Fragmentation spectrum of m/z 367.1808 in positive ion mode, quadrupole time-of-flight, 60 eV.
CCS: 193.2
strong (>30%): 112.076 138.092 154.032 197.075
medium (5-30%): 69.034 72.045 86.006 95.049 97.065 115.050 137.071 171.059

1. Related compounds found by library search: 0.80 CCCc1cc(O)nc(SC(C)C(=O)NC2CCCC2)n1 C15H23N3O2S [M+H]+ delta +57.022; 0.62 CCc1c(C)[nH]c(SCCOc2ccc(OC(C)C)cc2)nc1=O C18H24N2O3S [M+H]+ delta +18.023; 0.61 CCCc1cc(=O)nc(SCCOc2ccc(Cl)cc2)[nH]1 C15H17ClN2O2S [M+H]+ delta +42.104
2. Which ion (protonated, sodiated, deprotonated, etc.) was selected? [M+H]+
3. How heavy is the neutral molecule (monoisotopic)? 366.1726
4. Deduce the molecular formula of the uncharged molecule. C17H26N4O3S
5. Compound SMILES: CCCc1cc(O)nc(SC(C)C(=O)NC(=O)NC2CCCCC2)n1
